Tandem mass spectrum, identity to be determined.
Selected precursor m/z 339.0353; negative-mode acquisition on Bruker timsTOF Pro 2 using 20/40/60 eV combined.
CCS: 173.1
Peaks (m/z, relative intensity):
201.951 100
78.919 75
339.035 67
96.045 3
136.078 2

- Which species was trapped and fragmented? [M-H]-
- Exact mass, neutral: 340.0423
- Label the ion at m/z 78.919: Br-
- The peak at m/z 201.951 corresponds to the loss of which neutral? C8H11NO
- Telltale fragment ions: 78.919 = bromide
- Based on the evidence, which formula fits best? C14H17BrN2O3
- Rings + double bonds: 7
- In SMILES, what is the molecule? Cc1cc(C(=O)NC(C)(C)c2c(C)noc2C)oc1Br
